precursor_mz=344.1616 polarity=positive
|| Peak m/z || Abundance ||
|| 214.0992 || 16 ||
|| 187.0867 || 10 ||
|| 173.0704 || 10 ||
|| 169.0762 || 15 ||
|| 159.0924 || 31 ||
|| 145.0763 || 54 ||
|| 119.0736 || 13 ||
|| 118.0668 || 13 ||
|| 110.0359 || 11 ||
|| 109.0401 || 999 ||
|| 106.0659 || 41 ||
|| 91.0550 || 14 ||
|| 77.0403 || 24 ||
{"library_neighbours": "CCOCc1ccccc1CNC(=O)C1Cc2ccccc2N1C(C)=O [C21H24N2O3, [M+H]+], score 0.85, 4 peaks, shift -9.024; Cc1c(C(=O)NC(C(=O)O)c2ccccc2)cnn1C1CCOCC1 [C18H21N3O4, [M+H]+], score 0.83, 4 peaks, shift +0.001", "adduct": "[M+H]+", "neutral_mass": "343.1532", "formula": "C18H21N3O4", "precursor_ion": "C18H22N3O4+", "fragments": "159.0924 C10H11N2+; 145.0763 C9H9N2+; 109.0401 C5H5N2O+; 106.0659 C7H8N+", "smiles": "Cc1cc(C(=O)Nc2cccc(CC(=O)O)c2)n(C2CCOCC2)n1", "instrument": "Bruker timsTOF Pro 2", "collision_energy": "60 eV", "ccs": "176.0"}
